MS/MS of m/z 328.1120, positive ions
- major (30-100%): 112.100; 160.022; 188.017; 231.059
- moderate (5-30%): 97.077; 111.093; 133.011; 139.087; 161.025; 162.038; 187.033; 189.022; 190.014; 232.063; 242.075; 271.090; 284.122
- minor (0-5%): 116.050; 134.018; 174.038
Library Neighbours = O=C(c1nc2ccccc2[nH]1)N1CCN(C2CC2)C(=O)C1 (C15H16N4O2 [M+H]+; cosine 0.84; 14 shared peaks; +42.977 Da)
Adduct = [M+H]+
Neutral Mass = 327.1041
Candidate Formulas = C17H17N3O2S (+1.8 ppm), C14H15F6NO (-3.2 ppm), C12H18ClN7S (+4.4 ppm), C10H14FN9OS (+6.5 ppm), C9H16ClF2N7O2 (+7.7 ppm); 57 CHNOPSFCl formulas within 10 ppm
Formula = C17H17N3O2S
Fragments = 231.059 C12H11N2OS+, 188.017 C10H6NOS+, 160.022 C9H6NS+
Groups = amide, lactam, benzene ring, piperazine, thiazole
Smiles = O=C(c1nc(-c2ccccc2)cs1)N1CCN(C2CC2)C(=O)C1
Instrument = Bruker timsTOF Pro 2
Collision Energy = 40 eV
Ccs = 173.1
